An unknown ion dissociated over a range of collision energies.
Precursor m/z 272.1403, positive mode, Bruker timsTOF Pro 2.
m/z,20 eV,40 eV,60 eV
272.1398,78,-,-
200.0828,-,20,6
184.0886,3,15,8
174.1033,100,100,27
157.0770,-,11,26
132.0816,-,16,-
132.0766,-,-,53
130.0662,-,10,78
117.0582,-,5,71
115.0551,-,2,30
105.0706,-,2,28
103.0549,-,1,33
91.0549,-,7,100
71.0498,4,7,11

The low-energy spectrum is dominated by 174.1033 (C10H12N3+), the high-energy spectrum by 91.0549 (C7H7+).
ADDUCT	[M+H]+
FRAGMENTS	200.0828 C11H10N3O+, 184.0886 C11H10N3+, 174.1033 C10H12N3+, 157.0770 C10H9N2+, 91.0549 C7H7+, 71.0498 C4H7O+
FORMULA	C15H17N3O2
SMILES	Cc1ccccc1-c1cc(NC(=O)C2CCCO2)[nH]n1
